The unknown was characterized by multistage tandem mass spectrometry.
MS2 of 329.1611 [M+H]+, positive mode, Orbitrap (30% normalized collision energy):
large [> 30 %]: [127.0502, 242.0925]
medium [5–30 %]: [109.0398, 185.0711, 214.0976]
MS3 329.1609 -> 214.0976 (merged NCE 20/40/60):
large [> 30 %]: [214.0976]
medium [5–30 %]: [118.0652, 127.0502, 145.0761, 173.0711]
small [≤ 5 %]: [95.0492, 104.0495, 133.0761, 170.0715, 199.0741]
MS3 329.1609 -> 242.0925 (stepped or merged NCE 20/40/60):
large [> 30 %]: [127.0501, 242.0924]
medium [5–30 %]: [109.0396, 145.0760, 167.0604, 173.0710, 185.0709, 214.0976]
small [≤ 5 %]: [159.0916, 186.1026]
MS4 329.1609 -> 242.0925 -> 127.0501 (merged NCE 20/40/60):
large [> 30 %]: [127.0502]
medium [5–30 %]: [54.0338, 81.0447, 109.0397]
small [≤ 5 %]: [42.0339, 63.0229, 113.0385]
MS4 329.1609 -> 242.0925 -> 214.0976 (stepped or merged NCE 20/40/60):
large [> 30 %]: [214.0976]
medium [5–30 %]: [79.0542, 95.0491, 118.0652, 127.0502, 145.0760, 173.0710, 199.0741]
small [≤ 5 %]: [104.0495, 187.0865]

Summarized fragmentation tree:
C17H21N4O3+ -(C5H9NO2)-> C12H12N3O+
C17H21N4O3+ -(C4H9NO)-> C13H12N3O2+ -(CO)-> C12H12N3O+
FORMULA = C17H20N4O3
SMILES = Cc1ccc(NC(=O)c2cn(C)cn2)cc1C(=O)N1CCOCC1
